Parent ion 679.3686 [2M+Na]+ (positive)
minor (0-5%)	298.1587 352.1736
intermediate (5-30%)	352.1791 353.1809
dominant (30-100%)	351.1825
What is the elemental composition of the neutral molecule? C18H24N4O2. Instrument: Bruker timsTOF Pro 2. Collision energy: 20 eV. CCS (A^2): 254.8.
